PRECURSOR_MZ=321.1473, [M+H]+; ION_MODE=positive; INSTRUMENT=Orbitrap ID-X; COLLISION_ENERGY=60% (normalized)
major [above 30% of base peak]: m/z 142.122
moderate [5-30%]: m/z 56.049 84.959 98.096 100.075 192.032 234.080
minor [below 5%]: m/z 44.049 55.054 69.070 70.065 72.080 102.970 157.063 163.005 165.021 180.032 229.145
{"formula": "C16H21ClN4O", "smiles": "N(CCCCN1CCOCC1)c1ncnc2cc(Cl)ccc12"}
